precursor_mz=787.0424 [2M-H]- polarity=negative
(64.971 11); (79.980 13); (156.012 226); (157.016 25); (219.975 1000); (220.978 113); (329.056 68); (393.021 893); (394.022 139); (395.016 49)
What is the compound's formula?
C14H13F3N2O4S2
Structure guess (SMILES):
NS(=O)(=O)c1cccc(S(=O)(=O)NCc2ccc(C(F)(F)F)cc2)c1
MS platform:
Bruker timsTOF Pro 2
Energy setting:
60 eV
Collision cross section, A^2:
244.4
